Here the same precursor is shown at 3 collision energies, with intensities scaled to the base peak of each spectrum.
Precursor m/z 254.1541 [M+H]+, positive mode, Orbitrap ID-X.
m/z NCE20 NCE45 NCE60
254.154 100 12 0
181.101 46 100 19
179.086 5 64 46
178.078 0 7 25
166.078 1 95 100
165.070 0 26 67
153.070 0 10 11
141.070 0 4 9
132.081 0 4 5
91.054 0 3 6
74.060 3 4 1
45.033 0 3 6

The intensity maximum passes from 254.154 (C17H20NO+) at low energy to 166.078 (C13H10+) at high energy.
MS2 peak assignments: 181.101 C14H13+; 179.086 C14H11+; 178.078 C14H10+; 166.078 C13H10+; 165.070 C13H9+; 153.070 C12H9+. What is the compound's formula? C17H19NO. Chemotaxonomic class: Organonitrogen compounds / Amines. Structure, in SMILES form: CN1CCOC(c2ccccc2)c2ccccc2C1. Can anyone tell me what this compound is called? Nefopam.
